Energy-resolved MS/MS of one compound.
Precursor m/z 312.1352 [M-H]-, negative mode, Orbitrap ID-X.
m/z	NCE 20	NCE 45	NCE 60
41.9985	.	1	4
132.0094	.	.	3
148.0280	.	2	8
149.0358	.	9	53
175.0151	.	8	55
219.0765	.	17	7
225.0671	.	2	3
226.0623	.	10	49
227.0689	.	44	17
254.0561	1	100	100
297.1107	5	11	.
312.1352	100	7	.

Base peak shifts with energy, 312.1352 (C17H18N3O3-) first, then 254.0561 (C13H8N3O3-) at the top of the ramp.
Formula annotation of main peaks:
297.1107 C16H15N3O3-; 254.0561 C13H8N3O3-; 227.0689 C12H9N3O2-; 226.0623 C12H8N3O2-; 219.0765 C11H11N2O3-
Determine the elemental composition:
C17H19N3O3
Proposed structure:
COc1cc(NC(=O)c2cccnc2)ccc1NC(=O)C(C)C
What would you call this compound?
N-[4-(isobutyrylamino)-3-methoxyphenyl]nicotinamide
